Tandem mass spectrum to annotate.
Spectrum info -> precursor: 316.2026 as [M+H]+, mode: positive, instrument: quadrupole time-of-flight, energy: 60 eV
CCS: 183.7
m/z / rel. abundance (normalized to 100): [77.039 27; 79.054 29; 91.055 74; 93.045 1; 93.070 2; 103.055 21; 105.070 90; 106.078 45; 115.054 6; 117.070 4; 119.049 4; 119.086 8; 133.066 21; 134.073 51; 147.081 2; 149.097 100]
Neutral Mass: 315.1947
Precursor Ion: C18H26N3O2+
Fragments: 149.097 C10H13O+, 105.070 C8H9+, 91.055 C7H7+
Diagnostic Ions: 91.055 = benzyl/tropylium; 77.039 = phenyl
Formula: C18H25N3O2
Groups: methoxy, aniline nitrogen, benzene ring, pyrimidine
Name: N-[(4-methoxy-3,5-dimethylphenyl)methyl]-2-(methoxymethyl)-N,6-dimethylpyrimidin-4-amine
Smiles: COCc1nc(C)cc(N(C)Cc2cc(C)c(OC)c(C)c2)n1
